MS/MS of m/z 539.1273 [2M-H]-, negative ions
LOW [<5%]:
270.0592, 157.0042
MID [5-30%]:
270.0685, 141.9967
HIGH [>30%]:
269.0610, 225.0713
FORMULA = C11H14N2O4S
FRAGMENTS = 141.9967 C5H4NO2S-
SMILES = O=C(O)C1CCCN(S(=O)(=O)c2cccnc2)C1
NAME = 1-(pyridine-3-sulfonyl)piperidine-3-carboxylic acid
INSTRUMENT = Bruker timsTOF Pro 2
COLLISION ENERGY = stepped 20/40/60 eV
CCS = 213.3
